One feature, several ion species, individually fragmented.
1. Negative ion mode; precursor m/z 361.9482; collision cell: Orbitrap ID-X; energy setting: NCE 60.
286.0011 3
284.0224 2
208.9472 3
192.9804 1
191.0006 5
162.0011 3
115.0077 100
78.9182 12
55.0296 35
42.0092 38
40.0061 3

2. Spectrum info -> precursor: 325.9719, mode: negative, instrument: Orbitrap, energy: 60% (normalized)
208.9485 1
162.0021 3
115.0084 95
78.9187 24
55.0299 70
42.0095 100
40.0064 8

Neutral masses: 326.9788 from 361.9482 as [M+Cl]-, 326.9792 from 325.9719 as [M-H]-.
Which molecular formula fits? C10H10BrN5OS. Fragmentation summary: from the [M-H]- precursor, 162.0021 C8H4NOS-, 115.0084 C2H3N4S-, 78.9187 Br-. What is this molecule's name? N-(3-bromophenyl)-2-[(1-methyl-1H-tetraazol-5-yl)sulfanyl]acetamide. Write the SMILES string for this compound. Cn1nnnc1SCC(=O)Nc1cccc(Br)c1.
